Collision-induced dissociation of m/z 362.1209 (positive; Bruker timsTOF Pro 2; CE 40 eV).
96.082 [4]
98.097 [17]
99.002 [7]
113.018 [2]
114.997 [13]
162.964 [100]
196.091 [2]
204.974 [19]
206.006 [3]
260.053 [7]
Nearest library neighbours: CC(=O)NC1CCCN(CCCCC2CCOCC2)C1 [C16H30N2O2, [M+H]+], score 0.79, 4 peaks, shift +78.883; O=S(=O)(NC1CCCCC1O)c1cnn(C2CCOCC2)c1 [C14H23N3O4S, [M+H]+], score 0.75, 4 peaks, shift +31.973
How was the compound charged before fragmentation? [M+H]+
Formula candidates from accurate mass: C14H23N3O4S2 (+1.7 ppm), C19H18ClF2N3 (-5.8 ppm), C13H22F3NO5S (-9.6 ppm); 93 CHNOPSFCl formulas within 10 ppm
Formula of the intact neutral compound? C14H23N3O4S2
Inferred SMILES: CCCOC1CCCN(S(=O)(=O)c2cnc(NC(C)=O)s2)CC1
